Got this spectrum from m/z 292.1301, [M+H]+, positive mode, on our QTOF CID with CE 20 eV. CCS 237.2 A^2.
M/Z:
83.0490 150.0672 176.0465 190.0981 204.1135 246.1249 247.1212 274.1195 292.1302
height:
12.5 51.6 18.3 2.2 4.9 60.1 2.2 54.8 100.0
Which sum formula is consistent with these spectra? C14H17N3O4. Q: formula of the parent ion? C14H18N3O4+. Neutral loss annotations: H2O (water) to 274.1195; CH2O2 (formic acid (or H2O + CO)) to 246.1249. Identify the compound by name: 3,3-dimethyl-4-({3-methyl-[1,2]oxazolo[5,4-b]pyridin-5-yl}carbamoyl)butanoic acid. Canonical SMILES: Cc1noc2ncc(NC(=O)CC(C)(C)CC(=O)O)cc12.
